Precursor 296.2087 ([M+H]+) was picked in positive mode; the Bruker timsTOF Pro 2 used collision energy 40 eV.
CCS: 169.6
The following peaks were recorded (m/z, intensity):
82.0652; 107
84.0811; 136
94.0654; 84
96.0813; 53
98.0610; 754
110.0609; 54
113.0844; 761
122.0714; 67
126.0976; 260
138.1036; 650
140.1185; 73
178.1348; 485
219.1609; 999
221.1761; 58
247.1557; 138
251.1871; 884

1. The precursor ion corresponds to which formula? C14H26N5O2+
2. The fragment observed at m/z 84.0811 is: C5H10N+
3. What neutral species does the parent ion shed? CH3NO (formamide (or NH3 + CO)) to 251.1871
4. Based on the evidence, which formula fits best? C14H25N5O2
5. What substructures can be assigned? amide, methoxy, tertiary amine, pyrrolidine
6. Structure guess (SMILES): N1(Cc2n[nH]c(C(C)(C)C)n2)CCCC1(COC)C(N)=O
